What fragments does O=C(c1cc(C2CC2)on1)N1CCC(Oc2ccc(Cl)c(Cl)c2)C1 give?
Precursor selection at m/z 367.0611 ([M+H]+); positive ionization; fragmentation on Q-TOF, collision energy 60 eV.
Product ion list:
69.033 31,
96.045 6,
115.054 6,
132.961 31,
136.040 100,
144.961 6,
145.065 13,
158.977 40,
160.956 15,
165.011 5,
174.970 5,
186.971 7
Collision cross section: 183.6
